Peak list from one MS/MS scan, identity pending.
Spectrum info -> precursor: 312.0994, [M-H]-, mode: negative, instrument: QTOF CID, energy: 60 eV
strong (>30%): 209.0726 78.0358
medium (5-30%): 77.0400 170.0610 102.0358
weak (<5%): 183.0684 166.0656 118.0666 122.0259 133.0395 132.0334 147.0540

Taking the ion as [M-H]-, the neutral mass is 312.0994 + 1.0073 = 313.1067 Da.
Formula: C16H15N3O4, +1.3 ppm, RDBE 11 (one of 45 candidates at 10 ppm).
Fragment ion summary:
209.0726 C13H9N2O-, loss of C3H5NO3
102.0358 C7H4N-, loss of C9H10N2O4
78.0358 C5H4N-, loss of C11H10N2O4
77.0400 C6H5-, loss of C10H9N3O4
Substructures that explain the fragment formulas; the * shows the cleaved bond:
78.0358 *c1ccc(*)nc1
77.0400 *c1ccccc1
The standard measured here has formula C16H15N3O4 and structure CC(NC(=O)c1ccc(C(=O)O)nc1)(C(N)=O)c1ccccc1.
